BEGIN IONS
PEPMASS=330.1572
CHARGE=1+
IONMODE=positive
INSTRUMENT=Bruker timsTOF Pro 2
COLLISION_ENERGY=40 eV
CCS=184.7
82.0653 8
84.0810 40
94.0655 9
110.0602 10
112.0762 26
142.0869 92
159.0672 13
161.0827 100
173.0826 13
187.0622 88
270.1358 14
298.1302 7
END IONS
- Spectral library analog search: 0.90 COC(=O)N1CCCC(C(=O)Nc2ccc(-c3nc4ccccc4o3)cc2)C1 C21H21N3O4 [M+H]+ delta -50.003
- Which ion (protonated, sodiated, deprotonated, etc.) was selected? [M+H]+
- Which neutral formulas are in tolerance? C15H27Cl2F2N (+3.2 ppm), C16H19N5O3 (+3.4 ppm), C13H25F2NO4S (+8.2 ppm), C13H21ClFN7 (-9.6 ppm); 39 CHNOPSFCl formulas within 10 ppm
- Top-ranked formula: C16H19N5O3
- Main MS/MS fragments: 187.0622 C9H7N4O+; 161.0827 C8H9N4+; 142.0869 C7H12NO2+; 112.0762 C6H10NO+; 84.0810 C5H10N+
- If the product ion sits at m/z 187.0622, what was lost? C7H13NO2
- Suggested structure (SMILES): COC(=O)N1CCCC(C(=O)Nc2cccc(-n3cnnc3)c2)C1
